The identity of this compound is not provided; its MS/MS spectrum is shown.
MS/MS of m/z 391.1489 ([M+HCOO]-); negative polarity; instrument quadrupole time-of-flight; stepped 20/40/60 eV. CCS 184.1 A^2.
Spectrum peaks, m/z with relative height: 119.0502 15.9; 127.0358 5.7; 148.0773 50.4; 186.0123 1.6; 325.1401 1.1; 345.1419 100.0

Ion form [M+HCOO]-; neutral M computed as 391.1489 - 44.9982 = 346.1507.
formula_candidates=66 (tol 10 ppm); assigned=C19H20F2N2O2; error=+4.1 ppm; rdbe=10
Fragment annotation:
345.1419 C19H19F2N2O2-, loss of formic acid from the adduct (CH2O2)
148.0773 C9H10NO-, loss of C11H11F2NO3
127.0358 C7H5F2-, loss of C13H16N2O4
119.0502 C8H7O-, loss of C12H14F2N2O3
Putative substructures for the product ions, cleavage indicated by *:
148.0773 *N1CCc2ccc(O)cc2C1
127.0358 *Cc1c(F)cccc1F
Taken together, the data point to CC(Cc1c(F)cccc1F)NC(=O)N1CCc2ccc(O)cc2C1 (C19H20F2N2O2).
